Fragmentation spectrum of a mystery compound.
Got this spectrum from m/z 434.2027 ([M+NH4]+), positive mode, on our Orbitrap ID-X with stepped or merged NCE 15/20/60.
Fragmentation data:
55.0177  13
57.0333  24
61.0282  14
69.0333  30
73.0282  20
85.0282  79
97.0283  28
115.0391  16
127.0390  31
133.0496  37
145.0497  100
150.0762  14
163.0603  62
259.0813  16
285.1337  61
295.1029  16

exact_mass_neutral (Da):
416.1682
Which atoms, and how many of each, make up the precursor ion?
C19H32NO10+
Peak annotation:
285.1337 C14H21O6+; 163.0603 C6H11O5+; 145.0497 C6H9O4+; 133.0496 C5H9O4+; 127.0390 C6H7O3+; 97.0283 C5H5O2+; 85.0282 C4H5O2+; 69.0333 C4H5O+
m/z 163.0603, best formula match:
C6H11O5+
Which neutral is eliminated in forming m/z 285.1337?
C5H11NO4
Neutral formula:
C19H28O10
What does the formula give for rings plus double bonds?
6
What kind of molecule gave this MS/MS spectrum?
Organic oxygen compounds > Organooxygen compounds > Carbohydrates and carbohydrate conjugates
Which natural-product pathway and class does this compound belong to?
Shikimates and Phenylpropanoids > Phenylethanoids (C6-C2) > Phenylethanoids
Functional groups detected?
alcohol, glycoside, benzene ring
SMILES:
OC1COC(OCC2OC(OCCc3ccccc3)C(O)C(O)C2O)C(O)C1O
What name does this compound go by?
2-Phenylethyl beta-primeveroside
Taxa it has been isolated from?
Rhodiola sacra, Rhodiola chrysanthemifolia and 8 more
